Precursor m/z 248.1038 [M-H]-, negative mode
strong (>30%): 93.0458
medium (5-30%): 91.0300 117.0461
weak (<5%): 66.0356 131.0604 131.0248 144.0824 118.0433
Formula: C12H15N3O3
Fragments: 131.0604 C8H7N2-, 117.0461 C7H5N2-, 93.0458 C5H5N2-, 91.0300 C5H3N2-, 66.0356 C4H4N-
Groups: carboxylic acid; lactam; pyridine
Smiles: CC1NC(=O)CCC1Nc1cccc(C(=O)O)n1
Instrument: Bruker timsTOF Pro 2
Collision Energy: 60 eV
Ccs: 161.1
